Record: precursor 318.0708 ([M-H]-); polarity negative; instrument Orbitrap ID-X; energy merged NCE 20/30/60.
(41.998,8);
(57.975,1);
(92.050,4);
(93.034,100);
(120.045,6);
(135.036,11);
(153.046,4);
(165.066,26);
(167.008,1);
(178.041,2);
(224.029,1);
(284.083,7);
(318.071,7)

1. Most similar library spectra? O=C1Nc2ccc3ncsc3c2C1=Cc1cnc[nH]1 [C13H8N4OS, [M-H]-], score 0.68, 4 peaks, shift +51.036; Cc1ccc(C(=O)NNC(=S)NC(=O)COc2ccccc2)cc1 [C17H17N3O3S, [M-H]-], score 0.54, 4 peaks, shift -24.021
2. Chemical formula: C15H14FN3O2S
3. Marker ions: 41.998 = cyanate
4. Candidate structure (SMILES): O=C(COc1ccccc1)NNC(=S)Nc1ccc(F)cc1
